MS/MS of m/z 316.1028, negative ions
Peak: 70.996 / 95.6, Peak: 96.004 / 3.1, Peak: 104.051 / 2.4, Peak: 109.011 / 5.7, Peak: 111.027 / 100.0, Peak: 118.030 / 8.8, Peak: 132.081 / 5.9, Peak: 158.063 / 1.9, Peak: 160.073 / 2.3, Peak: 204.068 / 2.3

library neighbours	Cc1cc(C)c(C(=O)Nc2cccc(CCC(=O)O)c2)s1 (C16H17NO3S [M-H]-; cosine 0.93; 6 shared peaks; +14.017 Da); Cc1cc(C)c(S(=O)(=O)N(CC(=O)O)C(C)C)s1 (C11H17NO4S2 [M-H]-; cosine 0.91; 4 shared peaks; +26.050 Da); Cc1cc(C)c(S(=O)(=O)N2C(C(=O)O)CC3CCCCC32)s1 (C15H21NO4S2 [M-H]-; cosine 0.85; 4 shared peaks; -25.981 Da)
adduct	[M-H]-
neutral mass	317.1086
candidate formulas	C17H19NO3S (+4.8 ppm), C14H23NO3S2 (-5.9 ppm), C11H20N5O2PS (+8.0 ppm), C11H22Cl2FN3O2 (+8.7 ppm), C12H19F4NO2S (+8.9 ppm); 46 CHNOPSFCl formulas within 10 ppm
formula	C17H19NO3S
smiles	Cc1cc(C)c(C(=O)Nc2ccc(CC(C)C(=O)O)cc2)s1
instrument	Bruker timsTOF Pro 2
collision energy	60 eV
ccs	176.2
